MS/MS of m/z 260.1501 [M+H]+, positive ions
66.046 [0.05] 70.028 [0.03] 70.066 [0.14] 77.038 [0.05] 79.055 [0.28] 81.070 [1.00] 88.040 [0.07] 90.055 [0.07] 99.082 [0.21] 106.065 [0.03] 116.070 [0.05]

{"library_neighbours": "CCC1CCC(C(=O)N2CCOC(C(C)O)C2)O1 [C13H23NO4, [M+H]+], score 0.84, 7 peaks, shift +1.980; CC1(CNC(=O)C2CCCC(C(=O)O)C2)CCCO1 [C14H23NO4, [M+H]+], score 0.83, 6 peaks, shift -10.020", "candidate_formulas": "C12H21NO5 (+3.3 ppm), C10H18FN5O2 (-6.3 ppm), C12H22ClN3O (-8.9 ppm); 8 CHNOPSFCl formulas within 10 ppm", "formula": "C12H21NO5", "fragments": "99.082 C6H11O+, 90.055 C3H8NO2+, 81.070 C6H9+, 79.055 C6H7+, 70.066 C4H8N+", "groups": "carboxylic acid; amide", "smiles": "CC(NC(=O)C(C)OCC1CCCCO1)C(=O)O", "instrument": "Bruker timsTOF Pro 2", "collision_energy": "40 eV", "ccs": "159.7"}
